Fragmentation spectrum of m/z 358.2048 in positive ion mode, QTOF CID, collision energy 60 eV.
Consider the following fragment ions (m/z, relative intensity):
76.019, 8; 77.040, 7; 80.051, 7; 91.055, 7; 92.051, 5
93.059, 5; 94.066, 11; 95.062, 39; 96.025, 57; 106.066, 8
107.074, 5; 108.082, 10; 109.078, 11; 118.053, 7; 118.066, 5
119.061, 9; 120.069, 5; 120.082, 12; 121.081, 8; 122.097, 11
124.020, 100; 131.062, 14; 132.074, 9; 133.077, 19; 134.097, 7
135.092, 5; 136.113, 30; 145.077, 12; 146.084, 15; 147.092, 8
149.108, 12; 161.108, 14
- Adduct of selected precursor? [M+H]+
- Which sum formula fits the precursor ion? C19H25FN5O+
- Label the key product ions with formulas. 147.092 C9H11N2+; 124.020 C6H3FNO+; 96.025 C5H3FN+
- From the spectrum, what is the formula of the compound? C19H24FN5O
- Key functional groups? amide, tertiary amine, pyridine, piperidine, pyrazole, aryl fluoride
- Which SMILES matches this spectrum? Cn1nccc1C1C(CNC(=O)c2ccncc2F)CCCN1C1CC1
- Which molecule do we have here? N-{[(2R,3S)-1-cyclopropyl-2-(1-methyl-1H-pyrazol-5-yl)piperidin-3-yl]methyl}-3-fluoropyridine-4-carboxamide
